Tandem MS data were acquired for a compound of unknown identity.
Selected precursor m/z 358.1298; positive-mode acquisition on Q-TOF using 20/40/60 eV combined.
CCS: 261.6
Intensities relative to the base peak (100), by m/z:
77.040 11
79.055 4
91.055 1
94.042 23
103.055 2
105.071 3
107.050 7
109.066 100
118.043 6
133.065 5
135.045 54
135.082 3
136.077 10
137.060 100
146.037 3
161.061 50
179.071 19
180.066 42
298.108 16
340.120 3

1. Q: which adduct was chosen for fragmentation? [M+H]+
2. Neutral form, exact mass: 357.1212
3. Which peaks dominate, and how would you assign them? 298.108 C17H16NO4+, 180.066 C9H10NO3+, 179.071 C10H11O3+, 161.061 C10H9O2+, 137.060 C8H9O2+, 135.045 C8H7O2+, 109.066 C7H9O+, 94.042 C6H6O+
4. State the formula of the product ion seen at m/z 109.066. C7H9O+
5. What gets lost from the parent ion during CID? C2H4O2 (acetic acid) to 298.108
6. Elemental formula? C19H19NO6
7. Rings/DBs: 11
8. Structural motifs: carboxylic acid, amide, methoxy, benzene ring
9. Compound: 3-[(2,3-dihydro-1,4-benzodioxin-2-yl)formamido]-3-(3-methoxyphenyl)propanoic acid
10. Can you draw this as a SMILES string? COc1cccc(C(CC(=O)O)NC(=O)C2COc3ccccc3O2)c1
